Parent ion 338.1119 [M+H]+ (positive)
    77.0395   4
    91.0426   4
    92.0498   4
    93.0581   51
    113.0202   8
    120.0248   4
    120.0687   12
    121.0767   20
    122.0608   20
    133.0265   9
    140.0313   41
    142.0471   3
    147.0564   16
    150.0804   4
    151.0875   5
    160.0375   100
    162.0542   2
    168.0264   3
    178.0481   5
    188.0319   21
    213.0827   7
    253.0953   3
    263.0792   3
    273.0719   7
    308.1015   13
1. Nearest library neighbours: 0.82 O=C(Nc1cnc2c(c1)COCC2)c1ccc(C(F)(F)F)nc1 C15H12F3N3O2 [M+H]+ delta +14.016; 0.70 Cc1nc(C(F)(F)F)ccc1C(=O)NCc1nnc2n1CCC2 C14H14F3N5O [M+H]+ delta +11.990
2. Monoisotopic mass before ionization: 337.1038
3. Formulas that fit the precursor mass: C10H20Cl2F3N5 (-0.5 ppm), C16H14F3N3O2 (+2.4 ppm), C10H19N5O6S (-2.9 ppm); 72 CHNOPSFCl formulas within 10 ppm
4. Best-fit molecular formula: C16H14F3N3O2
5. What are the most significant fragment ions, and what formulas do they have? 308.1015 C15H13F3N3O+, 188.0319 C8H5F3NO+, 160.0375 C7H5F3N+, 120.0687 C7H8N2+, 120.0248 C7H3FN+, 92.0498 C6H6N+
6. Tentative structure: Cc1ncc(C(F)(F)F)cc1C(=O)Nc1cnc2c(c1)COCC2
7. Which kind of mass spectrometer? Bruker timsTOF Pro 2
8. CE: 60 eV
9. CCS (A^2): 182.3
